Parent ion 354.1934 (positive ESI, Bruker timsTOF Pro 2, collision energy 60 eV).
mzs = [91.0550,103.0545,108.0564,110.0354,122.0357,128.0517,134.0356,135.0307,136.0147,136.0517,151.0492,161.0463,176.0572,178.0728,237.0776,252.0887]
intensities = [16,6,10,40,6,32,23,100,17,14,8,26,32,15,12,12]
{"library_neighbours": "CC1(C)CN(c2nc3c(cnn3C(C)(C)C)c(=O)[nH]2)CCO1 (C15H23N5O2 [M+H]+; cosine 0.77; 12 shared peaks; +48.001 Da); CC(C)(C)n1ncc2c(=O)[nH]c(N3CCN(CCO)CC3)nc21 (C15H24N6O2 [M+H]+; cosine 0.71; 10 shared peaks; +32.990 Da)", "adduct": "[M+H]+", "candidate_formulas": "C19H23N5O2 (+2.7 ppm), C13H25F2N5O4 (-3.8 ppm), C17H22F3N5 (+9.6 ppm); 33 CHNOPSFCl formulas within 10 ppm", "formula": "C19H23N5O2", "fragments": "252.0887 C13H10N5O+, 237.0776 C13H9N4O+, 178.0728 C7H8N5O+, 176.0572 C7H6N5O+, 161.0463 C7H5N4O+, 135.0307 C5H3N4O+, 128.0517 C9H6N+, 91.0550 C7H7+", "groups": "benzene ring, morpholine, pyrazole, pyrimidine", "smiles": "CC(C)(C)n1ncc2c(=O)[nH]c(N3CCOC(c4ccccc4)C3)nc21", "name": "1-tert-butyl-6-(2-phenylmorpholin-4-yl)-1H,4H,5H-pyrazolo[3,4-d]pyrimidin-4-one"}
